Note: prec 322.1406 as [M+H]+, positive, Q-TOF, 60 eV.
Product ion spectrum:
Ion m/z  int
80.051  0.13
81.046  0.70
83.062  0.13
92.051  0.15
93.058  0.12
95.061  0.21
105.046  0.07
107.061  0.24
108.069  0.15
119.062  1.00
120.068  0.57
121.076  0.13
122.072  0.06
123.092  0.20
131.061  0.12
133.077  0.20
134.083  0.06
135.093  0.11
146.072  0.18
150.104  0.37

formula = C13H21F2N3O2S
smiles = CC(CC(F)F)CS(=O)(=O)N1CCCC(c2ccn[nH]2)C1
